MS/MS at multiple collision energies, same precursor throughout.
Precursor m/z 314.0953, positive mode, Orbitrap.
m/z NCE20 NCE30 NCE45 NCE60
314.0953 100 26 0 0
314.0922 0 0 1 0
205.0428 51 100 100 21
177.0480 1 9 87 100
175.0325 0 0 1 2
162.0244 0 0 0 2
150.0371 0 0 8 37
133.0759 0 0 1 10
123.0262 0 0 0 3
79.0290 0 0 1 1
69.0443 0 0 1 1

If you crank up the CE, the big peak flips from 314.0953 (C16H16N3O2S+) to 177.0480 (C9H9N2S+).
{"adduct": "[M+H]+", "fragments": "205.0428 C10H9N2OS+; 177.0480 C9H9N2S+", "formula": "C16H15N3O2S", "smiles": "Cc1cc(C)c2c(N)c(C(=O)Nc3cccc(O)c3)sc2n1"}
